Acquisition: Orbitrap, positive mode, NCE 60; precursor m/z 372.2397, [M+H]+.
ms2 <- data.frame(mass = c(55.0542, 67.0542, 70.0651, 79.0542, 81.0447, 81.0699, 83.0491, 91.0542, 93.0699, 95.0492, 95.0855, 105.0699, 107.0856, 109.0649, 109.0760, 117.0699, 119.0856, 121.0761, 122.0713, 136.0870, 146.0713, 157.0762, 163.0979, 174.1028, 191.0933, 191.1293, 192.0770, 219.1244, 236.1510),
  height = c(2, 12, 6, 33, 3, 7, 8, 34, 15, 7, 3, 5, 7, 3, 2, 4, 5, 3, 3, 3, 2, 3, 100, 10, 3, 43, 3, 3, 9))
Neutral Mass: 371.2321
Candidate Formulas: C20H29N5O2 (+0.8 ppm), C14H35Cl2N7 (-1.8 ppm), C15H30ClN9 (+3.1 ppm), C18H34N3O3P (-3.7 ppm), C19H33NO6 (+4.4 ppm); 16 CHNOPSFCl formulas within 5 ppm
Formula: C20H29N5O2
Fragments: 191.1293 C10H15N4+; 163.0979 C8H11N4+; 93.0699 C7H9+; 91.0542 C7H7+; 79.0542 C6H7+
Groups: amide, primary amine, pyrrolidine, pyrimidine
Smiles: Cc1nc(C(=O)N2CC=CCC23CCOCC3)nc(N2CCC(N)C2)c1C
